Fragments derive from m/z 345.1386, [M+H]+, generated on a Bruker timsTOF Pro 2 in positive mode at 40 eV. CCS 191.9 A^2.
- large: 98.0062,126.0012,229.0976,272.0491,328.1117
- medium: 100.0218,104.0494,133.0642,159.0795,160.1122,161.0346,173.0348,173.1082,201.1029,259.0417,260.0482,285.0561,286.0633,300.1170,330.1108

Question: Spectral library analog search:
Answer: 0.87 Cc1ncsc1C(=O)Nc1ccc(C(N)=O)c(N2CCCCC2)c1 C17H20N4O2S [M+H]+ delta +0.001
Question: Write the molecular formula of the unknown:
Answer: C17H20N4O2S
Question: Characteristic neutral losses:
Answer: H3N (ammonia) to 328.1117
Question: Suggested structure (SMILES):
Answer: Cc1ncc(C(=O)Nc2ccc(C(N)=O)c(N3CCCCC3)c2)s1
